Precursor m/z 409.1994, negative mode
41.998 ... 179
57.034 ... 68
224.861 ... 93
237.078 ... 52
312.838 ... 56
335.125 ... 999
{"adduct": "[M-H]-", "neutral_mass": "410.2066", "candidate_formulas": "C21H26N6O3 (+0.1 ppm), C29H30S (-0.4 ppm), C26H28F2O2 (+2.3 ppm), C19H39O3PS2 (-2.8 ppm), C20H39ClO2S2 (-3.2 ppm); 46 CHNOPSFCl formulas within 5 ppm", "formula": "C21H26N6O3", "groups": "amide, carbamate, benzene ring, imidazole", "smiles": "CN(CCNc1ccc2ncc(-c3ccc(C(N)=O)cc3)n2n1)C(=O)OC(C)(C)C", "instrument": "Orbitrap ID-X", "collision_energy": "stepped or merged NCE 15/20/60"}
